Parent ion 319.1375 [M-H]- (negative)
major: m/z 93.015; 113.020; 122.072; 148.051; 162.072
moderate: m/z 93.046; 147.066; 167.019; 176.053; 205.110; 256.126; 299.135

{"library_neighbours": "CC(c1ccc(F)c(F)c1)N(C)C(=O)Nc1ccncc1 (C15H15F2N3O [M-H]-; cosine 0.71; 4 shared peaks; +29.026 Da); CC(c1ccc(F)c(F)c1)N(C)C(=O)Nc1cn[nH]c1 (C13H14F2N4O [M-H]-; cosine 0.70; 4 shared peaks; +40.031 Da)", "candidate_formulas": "C16H18F2N4O (-0.3 ppm), C8H20ClF3N8 (-1.2 ppm), C11H18F6N4 (+3.8 ppm), C9H15F3N10 (+4.5 ppm), C17H27Cl2F (-8.1 ppm); 38 CHNOPSFCl formulas within 10 ppm", "formula": "C16H18F2N4O", "fragments": "162.072 C10H9FN-, 148.051 C7H6N3O-, 122.072 C6H8N3-, 113.020 C6H3F2-, 93.015 C6H2F-", "groups": "urea, benzene ring, pyrimidine, aryl fluoride", "smiles": "n1ccc(CNC(=O)NC(CC)c2cc(F)ccc2F)nc1C", "instrument": "Bruker timsTOF Pro 2", "collision_energy": "stepped 20/40/60 eV", "ccs": "176.7"}
